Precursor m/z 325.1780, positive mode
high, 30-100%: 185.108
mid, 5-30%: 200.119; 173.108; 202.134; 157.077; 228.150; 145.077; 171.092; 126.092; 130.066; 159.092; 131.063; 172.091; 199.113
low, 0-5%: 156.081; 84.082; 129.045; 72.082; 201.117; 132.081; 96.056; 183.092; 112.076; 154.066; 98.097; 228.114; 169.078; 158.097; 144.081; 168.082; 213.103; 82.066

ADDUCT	[M+H]+
CANDIDATE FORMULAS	C17H20N6O (+2.7 ppm), C15H30Cl2N2O (-8.6 ppm), C10H25N6O4P (+10.0 ppm); 35 CHNOPSFCl formulas within 10 ppm
FORMULA	C17H20N6O
PRECURSOR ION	C17H21N6O+
GROUPS	amide, aniline nitrogen, nitrile, benzene ring
SMILES	CC(C(=O)N1CCCN(c2ccccc2C#N)CC1)n1cncn1
INSTRUMENT	Bruker timsTOF Pro 2
COLLISION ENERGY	40 eV
CCS	173.2
